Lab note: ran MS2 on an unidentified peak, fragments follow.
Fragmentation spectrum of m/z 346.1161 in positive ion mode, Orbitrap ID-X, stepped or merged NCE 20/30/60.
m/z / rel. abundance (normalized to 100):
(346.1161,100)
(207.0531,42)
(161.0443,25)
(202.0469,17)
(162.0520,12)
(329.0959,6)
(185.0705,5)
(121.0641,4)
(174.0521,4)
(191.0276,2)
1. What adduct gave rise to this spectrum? [M+Na]+
2. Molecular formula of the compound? C18H17N3O3
3. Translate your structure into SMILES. Cc1cc(=O)c(OCC(=O)Nc2cccc3cccnc23)cn1C
